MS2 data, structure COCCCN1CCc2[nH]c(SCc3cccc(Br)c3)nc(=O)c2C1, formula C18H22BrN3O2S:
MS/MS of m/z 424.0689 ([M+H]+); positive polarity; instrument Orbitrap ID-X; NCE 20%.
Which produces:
strong (>30%): 102.091 [C5H12NO+] 424.068 [C18H23BrN3O2S+]
medium (5-30%): 44.049 [C2H6N+] 322.984 [C13H12BrN2OS+]
weak (<5%): 168.965 [C7H6Br+] 392.042 [C17H19BrN3OS+]
